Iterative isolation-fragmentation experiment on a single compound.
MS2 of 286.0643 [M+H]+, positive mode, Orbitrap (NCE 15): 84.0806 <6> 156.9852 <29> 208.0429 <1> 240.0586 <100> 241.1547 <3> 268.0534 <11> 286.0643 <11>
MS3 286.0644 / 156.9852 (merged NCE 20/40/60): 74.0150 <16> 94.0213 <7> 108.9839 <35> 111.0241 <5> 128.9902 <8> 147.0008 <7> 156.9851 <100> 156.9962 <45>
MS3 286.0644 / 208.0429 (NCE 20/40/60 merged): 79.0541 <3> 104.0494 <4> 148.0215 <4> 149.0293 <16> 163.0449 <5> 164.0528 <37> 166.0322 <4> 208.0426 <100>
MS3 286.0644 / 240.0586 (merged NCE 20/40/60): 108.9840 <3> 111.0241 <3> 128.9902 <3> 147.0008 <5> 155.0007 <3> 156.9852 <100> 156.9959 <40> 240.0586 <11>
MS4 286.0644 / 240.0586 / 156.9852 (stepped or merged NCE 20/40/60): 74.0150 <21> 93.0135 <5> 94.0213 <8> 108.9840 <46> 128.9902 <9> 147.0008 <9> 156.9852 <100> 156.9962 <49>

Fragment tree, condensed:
C13H14ClFNO3+, minus C6H11NO2 gives C7H3ClFO+
C13H14ClFNO3+, minus CH2O2 gives C12H12ClFNO+, minus C5H9N gives C7H3ClFO+
- Anyone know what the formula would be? C13H13ClFNO3
- What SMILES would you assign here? O=C(NC1(C(=O)O)CCCC1)c1cccc(F)c1Cl
